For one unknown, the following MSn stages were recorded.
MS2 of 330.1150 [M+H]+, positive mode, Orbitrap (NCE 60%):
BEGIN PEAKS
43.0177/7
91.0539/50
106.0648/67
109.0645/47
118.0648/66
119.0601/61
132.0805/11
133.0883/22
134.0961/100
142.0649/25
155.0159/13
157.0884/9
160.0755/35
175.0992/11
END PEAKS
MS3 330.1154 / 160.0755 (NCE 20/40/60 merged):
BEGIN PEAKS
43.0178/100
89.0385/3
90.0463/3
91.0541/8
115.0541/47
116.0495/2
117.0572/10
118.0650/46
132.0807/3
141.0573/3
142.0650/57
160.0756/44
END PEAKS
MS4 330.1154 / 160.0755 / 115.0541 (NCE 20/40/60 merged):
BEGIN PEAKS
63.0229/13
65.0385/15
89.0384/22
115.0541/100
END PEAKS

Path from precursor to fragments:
C18H20NO3S+, minus C8H10O2S gives C10H10NO+, minus CH3NO gives C9H7+
{"formula": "C18H19NO3S", "smiles": "Cc1ccc(S(=O)(=O)CC(=O)N2c3ccccc3CC2C)cc1"}
